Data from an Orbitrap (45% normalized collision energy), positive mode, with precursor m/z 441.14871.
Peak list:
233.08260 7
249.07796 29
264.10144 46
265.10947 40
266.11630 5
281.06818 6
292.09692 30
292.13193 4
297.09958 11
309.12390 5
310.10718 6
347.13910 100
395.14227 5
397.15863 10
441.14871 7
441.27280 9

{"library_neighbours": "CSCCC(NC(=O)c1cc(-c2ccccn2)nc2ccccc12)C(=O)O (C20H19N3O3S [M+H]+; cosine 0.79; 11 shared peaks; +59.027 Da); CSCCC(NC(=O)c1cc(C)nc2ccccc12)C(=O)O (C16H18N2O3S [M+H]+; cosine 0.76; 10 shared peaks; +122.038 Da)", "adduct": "[M+H]+", "candidate_formulas": "C24H20N6OS (-1.1 ppm), C23H24N2O5S (+1.9 ppm), C18H31Cl2N2O4P (+3.6 ppm), C22H27Cl2FN2O2 (-4.4 ppm), C14H21N10O5P (-4.5 ppm); 133 CHNOPSFCl formulas within 5 ppm", "formula": "C23H24N2O5S", "precursor_ion": "C23H25N2O5S+", "fragments": "347.13910 C21H19N2O3+; 292.09692 C18H14NO3+; 264.10144 C17H14NO2+"}
